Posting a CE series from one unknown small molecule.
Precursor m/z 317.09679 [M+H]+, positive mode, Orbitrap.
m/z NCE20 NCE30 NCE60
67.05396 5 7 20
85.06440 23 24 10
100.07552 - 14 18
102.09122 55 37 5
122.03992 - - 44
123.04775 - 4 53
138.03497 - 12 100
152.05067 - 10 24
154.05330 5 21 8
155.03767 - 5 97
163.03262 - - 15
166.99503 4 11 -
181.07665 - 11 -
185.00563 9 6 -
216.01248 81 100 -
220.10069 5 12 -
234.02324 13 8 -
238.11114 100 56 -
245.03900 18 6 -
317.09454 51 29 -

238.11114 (C12H15FN2O2+) dominates at low energy and 138.03497 (C7H5FNO+) at high energy.
- Main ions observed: 245.03900 C9H10FN2O3S+; 238.11114 C12H15FN2O2+; 216.01248 C8H7FNO3S+; 181.07665 C9H10FN2O+; 152.05067 C8H7FNO+; 138.03497 C7H5FNO+; 122.03992 C7H5FN+; 102.09122 C5H12NO+
- Identify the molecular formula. C13H17FN2O4S
- Connectivity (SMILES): C1COCCC1NC(=O)c1cc(F)ccc1NS(C)(=O)=O
